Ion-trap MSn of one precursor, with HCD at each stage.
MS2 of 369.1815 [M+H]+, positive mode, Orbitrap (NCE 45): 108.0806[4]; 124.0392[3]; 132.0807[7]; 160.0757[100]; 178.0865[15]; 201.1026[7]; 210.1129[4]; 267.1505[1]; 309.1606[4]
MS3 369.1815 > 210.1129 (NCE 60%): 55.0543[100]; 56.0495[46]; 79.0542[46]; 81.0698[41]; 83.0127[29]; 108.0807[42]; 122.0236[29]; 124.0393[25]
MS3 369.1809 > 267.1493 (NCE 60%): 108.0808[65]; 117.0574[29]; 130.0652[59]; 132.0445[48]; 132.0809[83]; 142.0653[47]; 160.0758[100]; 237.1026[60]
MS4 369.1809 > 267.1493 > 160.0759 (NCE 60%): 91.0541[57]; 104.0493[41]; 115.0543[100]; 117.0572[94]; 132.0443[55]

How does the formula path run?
C21H25N2O4+ -(C10H9NO)-> C11H16NO3+
C21H25N2O4+ -(C4H6O3)-> C17H19N2O+ -(C7H9N)-> C10H10NO+
Formula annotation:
C21H24N2O4
Write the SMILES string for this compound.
c12ccccc1C1(CCN3CC4C(C)OC=C(C(=O)OC)C4CC31)C(=O)N2
What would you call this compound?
Mitraphylline
